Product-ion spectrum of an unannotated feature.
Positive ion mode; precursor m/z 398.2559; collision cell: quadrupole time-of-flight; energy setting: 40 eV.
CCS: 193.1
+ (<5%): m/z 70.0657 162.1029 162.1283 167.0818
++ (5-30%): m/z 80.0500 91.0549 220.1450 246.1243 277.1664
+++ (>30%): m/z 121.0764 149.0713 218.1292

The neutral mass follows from [M+H]+ as 398.2559 - 1.0073 = 397.2486 Da.
With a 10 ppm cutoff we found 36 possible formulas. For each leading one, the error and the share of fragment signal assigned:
C22H31N5O2 +2.1 ppm, 100%
C17H32ClN9 +4.3 ppm, 100%
C17H29F2N9 -7.0 ppm, 99%
C20H30F3N5 +8.3 ppm, 99%
Equally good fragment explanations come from C22H31N5O2 and C17H32ClN9. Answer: C22H31N5O2, with +2.1 ppm error and RDBE 10.
Fragment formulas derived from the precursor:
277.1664 C14H21N4O2+, loss of C8H11N
218.1292 C12H16N3O+, loss of C10H16N2O
149.0713 C8H9N2O+, loss of C14H23N3O
121.0764 C7H9N2+, loss of C15H23N3O2
91.0549 C7H7+, loss of C15H25N5O2; benzyl/tropylium
Answer: C22H31N5O2, CNC(=O)CN(CC(C)N(C)Cc1ccccc1)C(=O)c1nc(C)c(C)nc1C
